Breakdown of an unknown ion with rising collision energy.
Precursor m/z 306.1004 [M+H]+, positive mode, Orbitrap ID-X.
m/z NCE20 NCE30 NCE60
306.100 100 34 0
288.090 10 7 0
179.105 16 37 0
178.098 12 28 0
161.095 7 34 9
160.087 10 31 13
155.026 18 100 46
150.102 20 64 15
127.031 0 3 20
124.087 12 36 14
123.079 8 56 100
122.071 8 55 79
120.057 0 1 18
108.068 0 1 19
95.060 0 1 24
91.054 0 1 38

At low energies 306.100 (C15H17ClN3O2+) dominates the spectrum; 123.079 (C6H9N3+) does so at high energies.
formula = C15H16ClN3O2
smiles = Cc1cc(CNC(=O)C(C)Oc2cccc(Cl)c2)ncn1
